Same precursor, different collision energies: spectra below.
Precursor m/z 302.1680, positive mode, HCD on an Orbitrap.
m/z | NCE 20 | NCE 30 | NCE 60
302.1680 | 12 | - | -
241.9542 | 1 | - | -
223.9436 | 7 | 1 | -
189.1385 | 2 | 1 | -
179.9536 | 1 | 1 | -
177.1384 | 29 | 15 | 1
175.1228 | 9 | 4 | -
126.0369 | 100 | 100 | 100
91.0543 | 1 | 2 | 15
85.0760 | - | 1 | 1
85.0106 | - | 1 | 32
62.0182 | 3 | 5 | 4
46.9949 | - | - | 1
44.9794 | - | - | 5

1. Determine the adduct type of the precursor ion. [M+H]+
2. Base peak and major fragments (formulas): 177.1384 C11H17N2+; 126.0369 C6H8NS+; 91.0543 C7H7+
3. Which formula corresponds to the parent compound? C17H23N3S
4. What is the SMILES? Cc1nc(C)c(CN2CCN(Cc3ccccc3)CC2)s1
